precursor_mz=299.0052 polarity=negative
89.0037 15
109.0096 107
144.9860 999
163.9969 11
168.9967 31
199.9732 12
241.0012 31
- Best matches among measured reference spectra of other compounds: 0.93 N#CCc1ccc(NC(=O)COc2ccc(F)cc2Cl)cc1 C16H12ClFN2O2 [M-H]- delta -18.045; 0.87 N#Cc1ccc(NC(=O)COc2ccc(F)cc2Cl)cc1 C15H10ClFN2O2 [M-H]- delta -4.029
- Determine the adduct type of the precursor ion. [M-H]-
- Possible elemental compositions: C9H10F2O7S (+3.2 ppm), C12H10ClFN2O2S (-3.6 ppm), C6H5F4N6O2P (-7.7 ppm); 74 CHNOPSFCl formulas within 10 ppm
- So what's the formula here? C12H10ClFN2O2S
- Formula, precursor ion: C12H9ClFN2O2S-
- Main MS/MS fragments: 241.0012 C10H7ClFN2S-; 144.9860 C6H3ClFO-; 109.0096 C6H2FO-
- Translate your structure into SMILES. Cc1ncsc1NC(=O)COc1ccc(F)c(Cl)c1
- MS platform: Bruker timsTOF Pro 2
- CE: 40 eV
- Collision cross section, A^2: 164.4
